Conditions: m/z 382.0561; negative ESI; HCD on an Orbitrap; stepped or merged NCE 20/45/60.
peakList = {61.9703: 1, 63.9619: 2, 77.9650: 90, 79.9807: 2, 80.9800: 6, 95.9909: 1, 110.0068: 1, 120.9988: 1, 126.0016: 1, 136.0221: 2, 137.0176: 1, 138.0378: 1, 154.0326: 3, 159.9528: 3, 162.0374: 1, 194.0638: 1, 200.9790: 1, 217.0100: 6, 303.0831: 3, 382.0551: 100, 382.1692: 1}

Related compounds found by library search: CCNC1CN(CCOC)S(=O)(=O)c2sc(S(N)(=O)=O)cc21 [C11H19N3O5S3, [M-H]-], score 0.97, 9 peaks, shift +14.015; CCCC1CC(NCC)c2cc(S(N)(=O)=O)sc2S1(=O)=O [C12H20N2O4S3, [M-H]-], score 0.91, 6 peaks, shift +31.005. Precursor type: [M-H]-. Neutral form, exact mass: 383.0643. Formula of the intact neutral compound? C12H21N3O5S3. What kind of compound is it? Thienothiazines. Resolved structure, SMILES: CCNC1CN(CCCOC)S(=O)(=O)c2sc(S(N)(=O)=O)cc21. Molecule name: Brinzolamide.
